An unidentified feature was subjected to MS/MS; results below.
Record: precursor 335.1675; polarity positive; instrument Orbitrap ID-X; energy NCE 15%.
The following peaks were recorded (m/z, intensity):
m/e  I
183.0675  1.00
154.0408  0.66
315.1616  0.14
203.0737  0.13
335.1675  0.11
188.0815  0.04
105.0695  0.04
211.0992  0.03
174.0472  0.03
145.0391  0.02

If [M+H]+ is correct, the neutral compound is 335.1675 - 1.0073 = 334.1602 Da.
20 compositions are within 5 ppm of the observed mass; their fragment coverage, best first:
C17H20F2N4O -0.9 ppm, 100%
C14H21F3N4O2 -4.3 ppm, 97%
C12H18N10O2 -3.6 ppm, 84%
C12H23FN6O2S +4.5 ppm, 83%
The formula C17H20F2N4O best accounts for the observed fragments, at -0.9 ppm and RDBE 9.
Key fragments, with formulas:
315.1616 C17H20FN4O+, loss of hydrogen fluoride (FH)
203.0737 C7H9F2N4O+, loss of C10H12
188.0815 C10H10N3O+, loss of C7H11F2N
183.0675 C7H8FN4O+, loss of C10H13F
154.0408 C6H5FN3O+, loss of C11H16FN
So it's Cn1ncc(NC(=O)N2CC(C)(C)C2c2ccccc2)c1C(F)F, which fits C17H20F2N4O.
